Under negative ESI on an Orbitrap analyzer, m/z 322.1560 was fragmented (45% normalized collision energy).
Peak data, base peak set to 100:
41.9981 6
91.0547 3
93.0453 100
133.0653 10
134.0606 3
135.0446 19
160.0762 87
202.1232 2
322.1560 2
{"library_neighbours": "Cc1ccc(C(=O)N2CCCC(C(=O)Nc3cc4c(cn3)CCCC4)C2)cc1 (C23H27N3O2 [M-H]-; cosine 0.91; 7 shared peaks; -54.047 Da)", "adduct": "[M-H]-", "neutral_mass": "323.1634", "formula": "C19H21N3O2", "smiles": "Cc1ccc(C(=O)N2CCCC(C(=O)Nc3ccncc3)C2)cc1"}
